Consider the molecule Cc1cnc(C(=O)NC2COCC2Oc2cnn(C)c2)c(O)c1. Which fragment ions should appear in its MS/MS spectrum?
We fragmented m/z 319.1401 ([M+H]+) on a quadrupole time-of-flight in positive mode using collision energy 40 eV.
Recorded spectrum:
dominant, 30-100%: 108.0449,111.0563,136.0393
intermediate, 5-30%: 80.0495,86.0587,99.0557,149.0732,158.0781,167.0801,184.1089,205.0960
minor, 0-5%: 132.0677,148.0759,152.0603
